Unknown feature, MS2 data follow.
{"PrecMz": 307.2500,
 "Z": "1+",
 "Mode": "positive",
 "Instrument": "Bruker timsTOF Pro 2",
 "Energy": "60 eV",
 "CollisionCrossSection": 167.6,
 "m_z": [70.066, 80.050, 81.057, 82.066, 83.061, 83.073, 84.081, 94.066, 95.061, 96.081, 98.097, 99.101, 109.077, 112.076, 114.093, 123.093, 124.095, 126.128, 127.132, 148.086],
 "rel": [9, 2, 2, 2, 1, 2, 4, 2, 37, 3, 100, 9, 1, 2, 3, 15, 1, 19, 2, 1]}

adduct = [M+H]+
precursor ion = C17H31N4O+
diagnostic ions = 84.081 = tetrahydropyridinium (piperidine type)
formula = C17H30N4O
smiles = Cn1cc(C2(C)CN(CCCN3CCCCC3)CCO2)cn1
name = 2-methyl-2-(1-methyl-1H-pyrazol-4-yl)-4-[3-(piperidin-1-yl)propyl]morpholine
